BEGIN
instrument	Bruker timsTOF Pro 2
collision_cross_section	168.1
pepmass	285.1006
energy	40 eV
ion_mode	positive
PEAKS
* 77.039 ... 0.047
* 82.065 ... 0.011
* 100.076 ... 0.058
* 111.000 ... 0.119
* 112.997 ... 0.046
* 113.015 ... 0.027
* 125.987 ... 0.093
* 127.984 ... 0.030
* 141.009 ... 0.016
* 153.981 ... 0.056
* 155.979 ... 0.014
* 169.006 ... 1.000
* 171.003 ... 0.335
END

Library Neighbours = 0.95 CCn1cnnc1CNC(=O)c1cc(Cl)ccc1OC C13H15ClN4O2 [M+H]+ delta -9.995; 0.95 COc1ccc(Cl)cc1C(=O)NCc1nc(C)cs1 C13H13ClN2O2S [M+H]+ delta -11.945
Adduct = [M+H]+
Formula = C13H17ClN2O3
Fragments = 169.006 C8H6ClO2+, 153.981 C7H3ClO2+, 125.987 C6H3ClO+, 111.000 C6H4Cl+, 100.076 C5H10NO+, 77.039 C6H5+
Smiles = c1(Cl)ccc(OC)c(C(=O)NCC2CNCCO2)c1
Name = 5-chloro-2-methoxy-N-[(morpholin-2-yl)methyl]benzamide
